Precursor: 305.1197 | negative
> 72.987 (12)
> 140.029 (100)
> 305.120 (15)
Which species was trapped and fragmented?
[M-H]-
Possible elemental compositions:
C15H21F3OS (+1.5 ppm), C13H18N6OS (+2.3 ppm), C15H16F2N4O (-7.3 ppm); 39 CHNOPSFCl formulas within 10 ppm
Top-ranked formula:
C13H18N6OS
Key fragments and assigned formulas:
140.029 C5H6N3S-
Index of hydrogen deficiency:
8
Proposed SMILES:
Cc1c(C(C)NC(=O)Nc2nnc(C3CC3)s2)cnn1C
Identity:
3-(5-cyclopropyl-1,3,4-thiadiazol-2-yl)-1-[1-(1,5-dimethyl-1H-pyrazol-4-yl)ethyl]urea
MS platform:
Bruker timsTOF Pro 2
Which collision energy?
20/40/60 eV combined
Collision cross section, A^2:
182.4
